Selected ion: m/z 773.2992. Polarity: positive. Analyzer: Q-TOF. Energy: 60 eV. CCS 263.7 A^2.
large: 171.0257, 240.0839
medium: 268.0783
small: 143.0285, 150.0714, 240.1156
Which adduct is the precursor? [2M+H]+. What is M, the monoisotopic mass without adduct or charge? 386.1442. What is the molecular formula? C21H20F2N2O3. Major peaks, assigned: 268.0783 C13H12F2NO3+; 171.0257 C8H5F2O2+. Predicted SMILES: O(c1ccccc1C(=O)N1CCCC1C(=O)N1CCc2ccccc21)C(F)F.
